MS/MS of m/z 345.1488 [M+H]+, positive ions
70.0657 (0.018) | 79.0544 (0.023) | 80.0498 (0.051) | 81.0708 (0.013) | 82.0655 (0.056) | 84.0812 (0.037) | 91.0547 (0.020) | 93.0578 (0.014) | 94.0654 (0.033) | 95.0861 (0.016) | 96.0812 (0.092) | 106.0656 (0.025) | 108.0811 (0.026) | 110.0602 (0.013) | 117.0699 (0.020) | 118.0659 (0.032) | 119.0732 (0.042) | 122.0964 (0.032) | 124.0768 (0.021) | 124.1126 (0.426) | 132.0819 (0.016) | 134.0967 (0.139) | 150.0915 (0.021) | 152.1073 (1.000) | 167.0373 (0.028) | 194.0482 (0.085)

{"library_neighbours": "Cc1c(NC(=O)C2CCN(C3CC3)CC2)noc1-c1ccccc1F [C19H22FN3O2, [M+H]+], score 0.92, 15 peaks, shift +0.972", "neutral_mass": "344.1404", "formula": "C18H21ClN4O", "fragments": "152.1073 C9H14NO+; 134.0967 C9H12N+; 124.1126 C8H14N+", "diagnostic_ions": "84.0812 = tetrahydropyridinium (piperidine type)", "smiles": "O=C(Nc1cccc(Cl)c1-n1cccn1)C1CCN(C2CC2)CC1", "instrument": "Bruker timsTOF Pro 2", "collision_energy": "40 eV"}
